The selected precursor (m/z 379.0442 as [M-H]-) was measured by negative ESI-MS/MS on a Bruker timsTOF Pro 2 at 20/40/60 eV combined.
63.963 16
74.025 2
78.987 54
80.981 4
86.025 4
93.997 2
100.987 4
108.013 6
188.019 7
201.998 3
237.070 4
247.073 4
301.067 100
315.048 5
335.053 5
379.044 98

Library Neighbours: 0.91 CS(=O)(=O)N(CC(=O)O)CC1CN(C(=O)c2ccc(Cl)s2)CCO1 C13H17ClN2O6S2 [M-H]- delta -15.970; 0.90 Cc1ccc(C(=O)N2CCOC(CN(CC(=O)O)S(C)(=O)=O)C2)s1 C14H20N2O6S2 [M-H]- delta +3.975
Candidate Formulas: C13H17FN2O6S2 (+0.7 ppm), C11H19F2O8PS (+2.2 ppm), C17H9FN6O2S (+6.1 ppm); 192 CHNOPSFCl formulas within 10 ppm
Formula: C13H17FN2O6S2
Fragments: 301.067 C12H14FN2O4S-, 188.019 C7H7FNO2S-, 108.013 C2H6NO2S-, 78.987 CH3O2S-, 63.963 O2S-
Smiles: CS(=O)(=O)N(CC(=O)O)CC1CN(C(=O)c2ccc(F)s2)CCO1
